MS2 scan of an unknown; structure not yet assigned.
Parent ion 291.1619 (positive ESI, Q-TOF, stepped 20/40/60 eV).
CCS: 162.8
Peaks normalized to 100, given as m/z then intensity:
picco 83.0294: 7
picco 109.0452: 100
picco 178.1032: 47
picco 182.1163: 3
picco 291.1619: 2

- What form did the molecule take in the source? [M+H]+
- Which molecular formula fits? C15H19FN4O
- Structure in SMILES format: CN(C)c1noc(CN(Cc2ccccc2F)C2CC2)n1
